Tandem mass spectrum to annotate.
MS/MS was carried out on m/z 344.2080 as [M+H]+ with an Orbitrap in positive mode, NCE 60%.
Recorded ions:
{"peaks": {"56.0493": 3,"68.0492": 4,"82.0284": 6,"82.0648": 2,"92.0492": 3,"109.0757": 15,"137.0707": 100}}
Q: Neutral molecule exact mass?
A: 343.2008
Q: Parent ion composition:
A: C18H26N5O2+
Q: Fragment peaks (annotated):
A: 137.0707 C7H9N2O+, 109.0757 C6H9N2+, 82.0284 C4H4NO+
Q: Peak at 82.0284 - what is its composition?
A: C4H4NO+
Q: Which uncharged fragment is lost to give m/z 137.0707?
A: C11H17N3O
Q: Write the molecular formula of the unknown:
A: C18H25N5O2
Q: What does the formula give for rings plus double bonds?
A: 9
Q: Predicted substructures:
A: amide; pyrrolidine; pyrazole
Q: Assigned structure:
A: C1CC2CCN(C(=O)c3cn(C)nc3CC)C12c1nnc(C(C)C)o1
